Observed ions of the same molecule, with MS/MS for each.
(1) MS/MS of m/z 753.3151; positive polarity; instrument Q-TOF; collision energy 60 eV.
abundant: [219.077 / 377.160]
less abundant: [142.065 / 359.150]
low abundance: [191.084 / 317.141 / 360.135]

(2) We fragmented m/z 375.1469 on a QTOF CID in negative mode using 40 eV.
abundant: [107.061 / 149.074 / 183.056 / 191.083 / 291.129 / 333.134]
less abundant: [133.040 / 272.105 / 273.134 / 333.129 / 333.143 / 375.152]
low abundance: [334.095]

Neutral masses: 376.1539 from 753.3151 as [2M+H]+; 376.1542 from 375.1469 as [M-H]-.
{"formula": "C21H20N4O3", "fragments": "from the [2M+H]+ precursor, 377.160 C21H21N4O3+, 359.150 C21H19N4O2+, 219.077 C11H11N2O3+, 142.065 C10H8N+", "smiles": "CC(=O)Nc1cc(NC(C)=O)cc(C(=O)NCc2nccc3ccccc23)c1", "name": "3,5-diacetamido-N-[(isoquinolin-1-yl)methyl]benzamide"}
